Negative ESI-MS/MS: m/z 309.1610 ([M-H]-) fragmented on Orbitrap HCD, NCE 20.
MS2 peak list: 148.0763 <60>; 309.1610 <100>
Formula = C19H22N2O2
Smiles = Cc1cccc(CCNC(=O)N2CCc3ccc(O)cc3C2)c1
